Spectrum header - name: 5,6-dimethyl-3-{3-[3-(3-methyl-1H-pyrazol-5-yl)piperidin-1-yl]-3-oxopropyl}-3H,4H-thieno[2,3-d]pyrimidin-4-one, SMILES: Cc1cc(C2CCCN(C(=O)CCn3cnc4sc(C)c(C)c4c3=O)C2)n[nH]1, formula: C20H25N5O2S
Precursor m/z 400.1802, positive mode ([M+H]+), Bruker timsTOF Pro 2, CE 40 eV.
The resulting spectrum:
181.044 100 C8H9N2OS+
220.145 79 C12H18N3O+
166.135 38 C9H16N3+
235.054 25
149.108 16 C9H13N2+
164.119 8 C9H14N3+
178.135 8 C10H16N3+
202.135 4 C12H16N3+
137.108 3 C8H13N2+
97.077 3 C5H9N2+
CCS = 182.8
